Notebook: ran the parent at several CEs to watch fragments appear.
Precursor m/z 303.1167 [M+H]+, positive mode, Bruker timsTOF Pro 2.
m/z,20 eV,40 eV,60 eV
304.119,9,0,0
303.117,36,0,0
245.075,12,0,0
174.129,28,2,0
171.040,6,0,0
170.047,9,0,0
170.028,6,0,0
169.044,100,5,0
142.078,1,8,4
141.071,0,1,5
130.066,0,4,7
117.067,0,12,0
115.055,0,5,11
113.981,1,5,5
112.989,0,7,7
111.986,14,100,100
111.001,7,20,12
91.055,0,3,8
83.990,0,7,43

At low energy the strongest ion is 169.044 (C7H9N2OS+), but at high energy 111.986 (C4H2NOS+) outgrows it.
Q: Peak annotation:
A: 245.075 C13H13N2OS+, 174.129 C12H16N+, 169.044 C7H9N2OS+, 115.055 C9H7+, 111.986 C4H2NOS+, 111.001 C4H3N2S+, 83.990 C3H2NS+
Q: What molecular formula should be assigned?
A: C16H18N2O2S
Q: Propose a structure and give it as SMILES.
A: Cc1ccccc1C1CN(C(=O)c2cscn2)C(C)CO1
Q: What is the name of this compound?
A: 5-methyl-2-(2-methylphenyl)-4-(1,3-thiazole-4-carbonyl)morpholine
